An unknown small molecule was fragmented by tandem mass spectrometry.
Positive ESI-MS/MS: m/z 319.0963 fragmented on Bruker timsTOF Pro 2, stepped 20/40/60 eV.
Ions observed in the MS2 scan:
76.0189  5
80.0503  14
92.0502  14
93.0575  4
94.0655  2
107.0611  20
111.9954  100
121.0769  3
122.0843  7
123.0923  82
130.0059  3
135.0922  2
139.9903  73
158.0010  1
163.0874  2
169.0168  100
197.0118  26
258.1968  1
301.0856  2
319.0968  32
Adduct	[M+H]+
Formula	C15H15ClN4O2
Smiles	CN(Cc1ccncc1)C(=O)CNC(=O)c1ccc(Cl)cn1
Name	2-[(5-chloropyridin-2-yl)formamido]-N-methyl-N-[(pyridin-4-yl)methyl]acetamide
